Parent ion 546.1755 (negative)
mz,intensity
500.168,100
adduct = [M+HCOO]-
neutral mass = 501.1776
formula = C28H22F3N5O
fragments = 500.168 C28H21F3N5O-
smiles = Cc1ccc(C(=O)Nc2cccc(C(F)(F)F)c2)cc1-c1ccc2c(-c3cnn(C4CC4)c3)n[nH]c2c1
name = FGFR1/DDR2 inhibitor 1
instrument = Orbitrap ID-X
collision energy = 20% (normalized)
